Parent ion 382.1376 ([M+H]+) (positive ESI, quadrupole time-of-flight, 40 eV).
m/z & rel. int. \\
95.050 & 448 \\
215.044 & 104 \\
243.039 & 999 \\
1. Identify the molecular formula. C18H18F3N3O3
2. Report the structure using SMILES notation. CCN(Cc1occc1C)C(=O)c1ccc2[nH]c(=O)n(CC(F)(F)F)c2c1
